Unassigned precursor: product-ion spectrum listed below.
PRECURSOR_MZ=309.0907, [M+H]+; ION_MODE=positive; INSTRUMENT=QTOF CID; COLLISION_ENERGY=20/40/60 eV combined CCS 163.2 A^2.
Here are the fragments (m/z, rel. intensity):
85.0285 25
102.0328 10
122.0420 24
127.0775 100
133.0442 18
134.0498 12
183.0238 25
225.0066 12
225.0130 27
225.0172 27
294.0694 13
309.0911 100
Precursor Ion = C14H17N2O4S+
Fragments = 183.0238 C7H7N2O2S+, 127.0775 C7H11O2+, 85.0285 C4H5O2+
Formula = C14H16N2O4S
Rdbe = 8
Groups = carboxylic acid; nitrile; sulfonamide; benzene ring; pyrrolidine
Smiles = O=S(=O)(c1ccccc1C#N)N1CCCC1CCC(=O)O
